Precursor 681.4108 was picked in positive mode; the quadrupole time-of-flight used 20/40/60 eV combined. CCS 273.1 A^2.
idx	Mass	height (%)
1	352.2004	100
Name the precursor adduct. [2M+Na]+. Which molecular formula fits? C19H27N3O2.
